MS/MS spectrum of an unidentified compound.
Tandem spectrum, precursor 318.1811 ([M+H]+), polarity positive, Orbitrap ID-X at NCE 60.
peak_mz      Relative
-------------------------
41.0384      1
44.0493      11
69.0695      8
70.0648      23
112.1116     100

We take [M+H]+, so the intact neutral weighs 318.1811 - 1.0073 = 317.1738 Da.
The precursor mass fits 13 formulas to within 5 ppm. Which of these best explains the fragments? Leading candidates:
C15H25F2N3S +0.3 ppm, 100%
C17H23N3O3 -0.4 ppm, 100%
C12H24ClN7O +2.3 ppm, 100%
C10H23N9OS -2.5 ppm, 100%
Result: C17H23N3O3 (-0.4 ppm, RDBE 8). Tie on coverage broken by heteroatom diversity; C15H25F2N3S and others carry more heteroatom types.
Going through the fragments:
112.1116 C7H14N+, loss of C10H10N2O3
70.0648 C4H8N+, loss of C13H16N2O3
69.0695 C5H9+, loss of C12H15N3O3
44.0493 C2H6N+, loss of C15H18N2O3
So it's COc1ccc(-c2noc(CN3CCC(C)CC3)n2)cc1OC, which fits C17H23N3O3.
